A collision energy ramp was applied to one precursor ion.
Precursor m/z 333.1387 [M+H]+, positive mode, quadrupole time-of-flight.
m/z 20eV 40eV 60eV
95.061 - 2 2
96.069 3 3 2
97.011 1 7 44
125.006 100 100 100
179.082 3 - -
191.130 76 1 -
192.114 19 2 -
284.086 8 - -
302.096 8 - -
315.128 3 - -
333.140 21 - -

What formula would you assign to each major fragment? 192.114 C10H14N3O+; 191.130 C10H15N4+; 125.006 C6H5OS+; 97.011 C5H5S+
So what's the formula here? C16H20N4O2S
What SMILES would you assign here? C1CC(=O)N(C)C(c2ccnn2C)C1NC(=O)c1ccsc1C
